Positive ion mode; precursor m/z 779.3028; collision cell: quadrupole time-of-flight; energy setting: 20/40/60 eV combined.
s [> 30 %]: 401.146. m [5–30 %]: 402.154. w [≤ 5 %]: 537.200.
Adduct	[2M+Na]+
Formula	C20H21F3N2O2
